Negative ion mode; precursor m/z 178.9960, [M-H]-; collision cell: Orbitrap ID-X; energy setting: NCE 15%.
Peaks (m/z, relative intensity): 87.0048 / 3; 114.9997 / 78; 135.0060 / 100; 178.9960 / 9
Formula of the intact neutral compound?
C6H3F3O3
SMILES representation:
O=C(O)c1ccc(C(F)(F)F)o1
